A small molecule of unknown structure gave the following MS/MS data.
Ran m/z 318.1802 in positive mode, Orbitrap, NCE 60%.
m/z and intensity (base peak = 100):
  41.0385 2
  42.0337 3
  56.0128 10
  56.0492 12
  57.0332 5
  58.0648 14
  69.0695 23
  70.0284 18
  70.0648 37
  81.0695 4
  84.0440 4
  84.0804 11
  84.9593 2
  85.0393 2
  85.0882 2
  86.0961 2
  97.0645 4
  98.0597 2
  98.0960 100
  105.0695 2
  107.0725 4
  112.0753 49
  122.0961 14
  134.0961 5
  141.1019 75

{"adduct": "[M+H]+", "formula": "C17H23N3O3", "groups": "amide, imide, urea, benzene ring", "name": "2-(4,4-diethyl-2,5-dioxoimidazolidin-1-yl)-N-(3,5-dimethylphenyl)acetamide", "smiles": "CCC1(CC)NC(=O)N(CC(=O)Nc2cc(C)cc(C)c2)C1=O"}
